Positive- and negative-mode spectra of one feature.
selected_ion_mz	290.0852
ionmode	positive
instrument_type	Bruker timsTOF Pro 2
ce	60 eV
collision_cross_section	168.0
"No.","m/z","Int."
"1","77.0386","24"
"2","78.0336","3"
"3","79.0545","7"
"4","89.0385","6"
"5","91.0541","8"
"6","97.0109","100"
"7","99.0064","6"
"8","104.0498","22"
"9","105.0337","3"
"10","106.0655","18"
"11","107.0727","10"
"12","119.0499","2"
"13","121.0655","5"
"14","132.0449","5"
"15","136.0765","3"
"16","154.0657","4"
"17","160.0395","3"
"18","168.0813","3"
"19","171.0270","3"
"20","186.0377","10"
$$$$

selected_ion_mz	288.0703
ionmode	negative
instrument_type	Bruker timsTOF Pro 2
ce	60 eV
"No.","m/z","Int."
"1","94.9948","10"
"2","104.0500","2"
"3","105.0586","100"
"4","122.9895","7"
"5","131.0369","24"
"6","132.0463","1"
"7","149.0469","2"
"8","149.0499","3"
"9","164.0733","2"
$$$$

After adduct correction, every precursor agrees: 289.0779 from 290.0852 as [M+H]+, 289.0776 from 288.0703 as [M-H]-.
{"formula": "C15H15NO3S", "fragments": "from the [M+H]+ precursor, 186.0377 C11H8NS+, 106.0655 C7H8N+, 104.0498 C7H6N+, 97.0109 C5H5S+, 77.0386 C6H5+", "smiles": "COC(=O)c1ccc(C)c(NC(=O)Cc2ccsc2)c1", "name": "methyl 4-methyl-3-[2-(thiophen-3-yl)acetamido]benzoate"}
